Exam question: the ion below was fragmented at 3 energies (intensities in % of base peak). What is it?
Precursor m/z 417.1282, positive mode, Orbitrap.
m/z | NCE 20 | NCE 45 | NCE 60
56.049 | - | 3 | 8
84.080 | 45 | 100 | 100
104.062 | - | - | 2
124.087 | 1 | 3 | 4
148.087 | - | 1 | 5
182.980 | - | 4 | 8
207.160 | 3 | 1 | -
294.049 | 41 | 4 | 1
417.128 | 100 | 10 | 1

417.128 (C20H26BrN4O+) dominates at low energy and 84.080 (C5H10N+) at high energy.
By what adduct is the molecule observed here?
[M+H]+
Formula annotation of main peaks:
294.049 C14H17BrNO+; 84.080 C5H10N+
Formula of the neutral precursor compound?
C20H25BrN4O
Putative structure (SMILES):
Cc1cnc(N(C)C2CCCN(C(=O)CCc3ccccc3Br)C2)nc1
